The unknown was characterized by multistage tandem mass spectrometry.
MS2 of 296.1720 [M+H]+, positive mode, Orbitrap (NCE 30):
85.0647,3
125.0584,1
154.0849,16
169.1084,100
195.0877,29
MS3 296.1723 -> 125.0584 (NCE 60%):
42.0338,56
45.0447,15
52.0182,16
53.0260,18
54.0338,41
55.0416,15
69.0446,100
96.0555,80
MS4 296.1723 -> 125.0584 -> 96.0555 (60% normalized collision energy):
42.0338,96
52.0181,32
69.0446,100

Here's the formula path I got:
C13H22N5O3+ -(C8H15N2O2)-> C5H7N3O+ -(CHO)-> C4H6N3+
1. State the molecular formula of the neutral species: C13H21N5O3
2. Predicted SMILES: C1OCCC1(C)NC(=O)Nc1c(OC)ncnc1N(C)C
